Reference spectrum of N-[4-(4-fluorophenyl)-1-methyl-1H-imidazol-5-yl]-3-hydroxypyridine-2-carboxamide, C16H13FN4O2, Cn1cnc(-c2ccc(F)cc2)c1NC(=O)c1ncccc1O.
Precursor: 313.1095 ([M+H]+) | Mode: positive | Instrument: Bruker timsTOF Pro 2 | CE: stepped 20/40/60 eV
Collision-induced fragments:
mass:
313.110 218.073 192.094 96.045 150.035 149.060 124.056 122.041 191.062 176.039 135.048 136.056
abundance:
999 697 611 226 120 114 105 90 72 70 67 59
Ion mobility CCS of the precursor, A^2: 172.2
